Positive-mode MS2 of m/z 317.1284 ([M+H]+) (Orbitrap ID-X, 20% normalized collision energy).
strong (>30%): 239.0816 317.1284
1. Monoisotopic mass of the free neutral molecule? 316.1212
2. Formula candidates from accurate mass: C20H16N2O2 (-0.2 ppm), C10H14F2N8O2 (+1.1 ppm), C13H16N8S (-2.3 ppm), C10H22F2N4OS2 (+2.6 ppm), C9H19ClF2N6O2 (-4.7 ppm); 27 CHNOPSFCl formulas within 5 ppm
3. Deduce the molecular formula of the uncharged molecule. C20H16N2O2
4. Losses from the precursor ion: C6H6 (benzene) to 239.0816
5. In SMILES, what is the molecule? C(#N)c1c(O)c(Cc2ccccc2)c(=O)n(-c2ccccc2)c1C
